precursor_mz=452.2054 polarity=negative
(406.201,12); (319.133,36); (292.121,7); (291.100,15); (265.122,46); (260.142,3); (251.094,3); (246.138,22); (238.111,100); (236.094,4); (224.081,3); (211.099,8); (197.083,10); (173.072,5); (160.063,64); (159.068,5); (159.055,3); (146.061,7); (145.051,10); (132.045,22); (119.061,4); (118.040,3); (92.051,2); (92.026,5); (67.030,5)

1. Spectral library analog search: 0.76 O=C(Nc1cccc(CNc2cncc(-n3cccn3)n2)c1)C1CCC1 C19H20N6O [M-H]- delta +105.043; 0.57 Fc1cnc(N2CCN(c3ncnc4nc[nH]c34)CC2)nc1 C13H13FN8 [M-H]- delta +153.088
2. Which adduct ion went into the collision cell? [M+HCOO]-
3. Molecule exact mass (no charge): 407.2070
4. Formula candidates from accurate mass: C21H25N7O2 (+0.6 ppm), C13H29N9O4S (+2.2 ppm), C11H31FN7O6P (+3.6 ppm), C29H26FN (+5.6 ppm); 78 CHNOPSFCl formulas within 10 ppm
5. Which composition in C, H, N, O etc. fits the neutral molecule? C21H25N7O2
6. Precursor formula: C22H26N7O4-
7. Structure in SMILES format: O=C(CCN1CCOCC1)Nc1cccc(CNc2cncc(-n3cccn3)n2)c1
8. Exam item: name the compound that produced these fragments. 3-(morpholin-4-yl)-N-[3-({[6-(1H-pyrazol-1-yl)pyrazin-2-yl]amino}methyl)phenyl]propanamide
9. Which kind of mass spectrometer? Bruker timsTOF Pro 2
10. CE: 60 eV
11. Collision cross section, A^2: 216.1
